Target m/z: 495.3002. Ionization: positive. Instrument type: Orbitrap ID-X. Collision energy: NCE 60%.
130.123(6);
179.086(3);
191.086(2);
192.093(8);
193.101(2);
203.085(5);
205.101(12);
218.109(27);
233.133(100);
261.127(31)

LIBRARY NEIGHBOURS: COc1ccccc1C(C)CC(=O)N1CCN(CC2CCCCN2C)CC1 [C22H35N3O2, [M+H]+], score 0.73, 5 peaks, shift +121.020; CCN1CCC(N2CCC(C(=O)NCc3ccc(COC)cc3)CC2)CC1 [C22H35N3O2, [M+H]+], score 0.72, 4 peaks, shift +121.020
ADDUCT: [M]+
FORMULA: C33H39N2O2+
PRECURSOR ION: C33H39N2O2+
SMILES: Cc1ccc(-c2ccc3c(c2)C=C(C(=O)Nc2ccc(C[N+](C)(C)C4CCOCC4)cc2)CCC3)cc1
